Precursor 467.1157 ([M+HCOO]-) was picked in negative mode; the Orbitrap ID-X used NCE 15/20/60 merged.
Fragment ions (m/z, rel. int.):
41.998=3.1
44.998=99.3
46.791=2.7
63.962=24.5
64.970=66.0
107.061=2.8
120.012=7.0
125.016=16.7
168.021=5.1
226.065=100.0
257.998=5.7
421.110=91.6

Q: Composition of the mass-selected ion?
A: C20H24ClN4O5S-
Q: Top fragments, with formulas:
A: 421.110 C19H22ClN4O3S-; 64.970 HO2S-; 63.962 O2S-
Q: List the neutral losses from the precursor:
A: CH2O2 (formic acid from the adduct) to 421.110
Q: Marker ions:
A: 41.998 = cyanate
Q: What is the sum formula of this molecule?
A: C19H23ClN4O3S
Q: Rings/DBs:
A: 10
Q: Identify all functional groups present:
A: amide, sulfonamide, benzene ring, pyridine, piperazine, aryl chloride
Q: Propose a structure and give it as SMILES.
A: O=C(Cc1ccccc1Cl)NCCS(=O)(=O)N1CCN(c2ccccn2)CC1
